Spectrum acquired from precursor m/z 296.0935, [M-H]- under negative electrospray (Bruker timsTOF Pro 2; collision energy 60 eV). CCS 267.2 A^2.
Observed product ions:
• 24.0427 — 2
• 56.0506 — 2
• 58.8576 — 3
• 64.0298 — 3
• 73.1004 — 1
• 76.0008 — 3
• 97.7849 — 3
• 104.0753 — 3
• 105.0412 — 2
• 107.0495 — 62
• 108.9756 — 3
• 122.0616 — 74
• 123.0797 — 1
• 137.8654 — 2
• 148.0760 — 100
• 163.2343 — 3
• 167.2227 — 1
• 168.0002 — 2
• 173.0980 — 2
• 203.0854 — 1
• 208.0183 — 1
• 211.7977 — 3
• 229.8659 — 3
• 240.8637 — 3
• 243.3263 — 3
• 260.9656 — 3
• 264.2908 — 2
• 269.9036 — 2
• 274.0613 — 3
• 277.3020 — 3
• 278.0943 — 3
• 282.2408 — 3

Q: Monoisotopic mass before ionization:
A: 297.1001
Q: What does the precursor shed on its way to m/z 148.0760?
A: C8H4O3
Q: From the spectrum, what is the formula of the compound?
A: C17H15NO4
Q: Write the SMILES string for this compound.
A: Cc1ccc2c(c1)OCCN2C(=O)c1cccc(C(=O)O)c1
Q: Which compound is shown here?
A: 3-(7-methyl-3,4-dihydro-2H-1,4-benzoxazine-4-carbonyl)benzoic acid
